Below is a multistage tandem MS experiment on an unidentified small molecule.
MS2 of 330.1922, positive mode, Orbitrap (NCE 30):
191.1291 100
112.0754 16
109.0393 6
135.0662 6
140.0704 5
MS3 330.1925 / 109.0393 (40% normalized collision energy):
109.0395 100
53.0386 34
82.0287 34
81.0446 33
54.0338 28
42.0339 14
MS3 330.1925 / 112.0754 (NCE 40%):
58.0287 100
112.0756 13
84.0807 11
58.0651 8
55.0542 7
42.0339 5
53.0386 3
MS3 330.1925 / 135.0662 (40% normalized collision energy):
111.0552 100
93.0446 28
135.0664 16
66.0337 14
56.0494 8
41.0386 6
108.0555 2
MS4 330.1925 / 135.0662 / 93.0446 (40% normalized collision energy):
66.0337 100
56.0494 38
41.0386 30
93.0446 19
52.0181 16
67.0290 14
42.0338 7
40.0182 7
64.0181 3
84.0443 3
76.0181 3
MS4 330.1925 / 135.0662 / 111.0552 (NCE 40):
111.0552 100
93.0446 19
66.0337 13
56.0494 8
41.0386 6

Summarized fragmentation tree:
C17H24N5O2+, minus C11H14N4O gives C6H10NO+
C17H24N5O2+, minus C11H17NO2 gives C6H7N4+, minus CH2N2 gives C5H5N2+
Precursor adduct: [M+H]+. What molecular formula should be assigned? C17H23N5O2. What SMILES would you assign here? CNC(=O)C1(c2nc(-c3ccc(NC(C)(C)C)cn3)no2)CCC1.
